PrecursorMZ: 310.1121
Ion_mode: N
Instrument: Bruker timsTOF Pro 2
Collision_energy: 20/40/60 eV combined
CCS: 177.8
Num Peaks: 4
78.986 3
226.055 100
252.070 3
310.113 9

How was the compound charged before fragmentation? [M-H]-
Molecular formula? C15H21NO4S
Major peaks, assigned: 226.055 C10H12NO3S-, 78.986 CH3O2S-
Propose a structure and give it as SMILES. CCc1ccc(C(=O)NC2CC(C)(O)C2)cc1S(C)(=O)=O
